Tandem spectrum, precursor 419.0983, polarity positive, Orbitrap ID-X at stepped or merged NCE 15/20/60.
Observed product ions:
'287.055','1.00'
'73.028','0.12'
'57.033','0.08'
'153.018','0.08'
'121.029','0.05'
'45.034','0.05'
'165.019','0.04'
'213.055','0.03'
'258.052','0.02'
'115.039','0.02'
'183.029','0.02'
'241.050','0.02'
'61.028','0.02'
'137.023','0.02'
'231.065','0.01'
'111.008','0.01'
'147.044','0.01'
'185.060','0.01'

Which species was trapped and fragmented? [M+H]+. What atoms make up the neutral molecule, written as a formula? C20H18O10. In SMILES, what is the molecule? O=c1c(OC2OCC(O)C(O)C2O)c(-c2ccc(O)cc2)oc2cc(O)cc(O)c12.
